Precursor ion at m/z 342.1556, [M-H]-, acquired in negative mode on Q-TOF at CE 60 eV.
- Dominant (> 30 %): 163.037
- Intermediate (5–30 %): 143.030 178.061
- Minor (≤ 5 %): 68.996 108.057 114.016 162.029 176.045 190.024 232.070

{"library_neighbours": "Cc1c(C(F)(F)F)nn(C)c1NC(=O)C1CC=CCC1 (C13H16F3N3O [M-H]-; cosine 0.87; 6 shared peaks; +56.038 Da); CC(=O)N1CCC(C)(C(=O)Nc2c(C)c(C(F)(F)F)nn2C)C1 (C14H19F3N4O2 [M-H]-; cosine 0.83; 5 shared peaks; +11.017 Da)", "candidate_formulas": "C14H27F2NO4S (0.0 ppm), C15H20F3N5O (+2.6 ppm), C13H26FNO8 (-4.0 ppm); 41 CHNOPSFCl formulas within 10 ppm", "formula": "C15H20F3N5O", "fragments": "190.024 C6H3F3N3O-; 178.061 C6H7F3N3-; 176.045 C6H5F3N3-", "name": "N-[1,4-dimethyl-3-(trifluoromethyl)-1H-pyrazol-5-yl]-2-(1,3,5-trimethyl-1H-pyrazol-4-yl)propanamide", "smiles": "Cc1nn(C)c(C)c1C(C)C(=O)Nc1c(C)c(C(F)(F)F)nn1C"}
